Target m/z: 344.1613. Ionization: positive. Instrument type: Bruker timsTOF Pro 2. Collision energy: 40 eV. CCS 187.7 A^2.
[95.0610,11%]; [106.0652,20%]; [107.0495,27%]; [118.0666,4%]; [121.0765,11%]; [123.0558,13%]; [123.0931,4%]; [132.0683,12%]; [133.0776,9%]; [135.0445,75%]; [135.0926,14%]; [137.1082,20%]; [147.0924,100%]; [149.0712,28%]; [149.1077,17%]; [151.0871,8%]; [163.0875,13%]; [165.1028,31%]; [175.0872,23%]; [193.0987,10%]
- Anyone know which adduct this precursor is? [M+H]+
- Possible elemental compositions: C15H22FN3O5 (-0.9 ppm), C18H21N3O4 (+2.4 ppm), C17H26ClNO4 (-3.0 ppm); 50 CHNOPSFCl formulas within 10 ppm
- MolecularFormula: C18H21N3O4
- Fragment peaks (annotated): 165.1028 C9H13N2O+; 149.0712 C8H9N2O+; 147.0924 C9H11N2+; 135.0445 C8H7O2+; 107.0495 C7H7O+
- What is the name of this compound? 4-({[1-methyl-3-(oxan-4-yl)-1H-pyrazol-4-yl]formamido}methyl)benzoic acid
- Tentative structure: Cn1cc(C(=O)NCc2ccc(C(=O)O)cc2)c(C2CCOCC2)n1
